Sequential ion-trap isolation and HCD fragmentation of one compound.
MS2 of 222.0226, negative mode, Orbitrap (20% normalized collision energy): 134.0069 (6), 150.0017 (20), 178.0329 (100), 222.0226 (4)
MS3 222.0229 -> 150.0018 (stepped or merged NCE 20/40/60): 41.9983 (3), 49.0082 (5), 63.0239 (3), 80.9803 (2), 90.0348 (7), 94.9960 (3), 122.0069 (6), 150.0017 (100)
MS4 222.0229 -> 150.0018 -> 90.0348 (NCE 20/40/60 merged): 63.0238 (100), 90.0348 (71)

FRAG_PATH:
C10H8NO3S- -(C3H4O2)-> C7H4NOS- -(COS)-> C6H4N-
Question: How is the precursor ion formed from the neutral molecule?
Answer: [M-H]-
Question: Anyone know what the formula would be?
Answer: C10H9NO3S
Question: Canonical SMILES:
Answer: CCOc1ccnc2sc(C(=O)O)cc12
